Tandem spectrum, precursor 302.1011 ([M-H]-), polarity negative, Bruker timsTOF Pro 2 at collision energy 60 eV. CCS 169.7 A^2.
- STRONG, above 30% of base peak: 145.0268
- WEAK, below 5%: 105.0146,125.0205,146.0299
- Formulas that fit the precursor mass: C14H16F3NO3 (+0.5 ppm), C7H16F3N7OS (-1.8 ppm), C11H17N3O7 (+5.7 ppm), C12H15F6NO (+8.6 ppm); 40 CHNOPSFCl formulas within 10 ppm
- Elemental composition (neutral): C14H16F3NO3
- Precursor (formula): C14H15F3NO3-
- Single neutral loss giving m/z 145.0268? C7H11NO3
- 2D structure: CC(C)N(CCC(=O)O)C(=O)c1ccc(C(F)(F)F)cc1
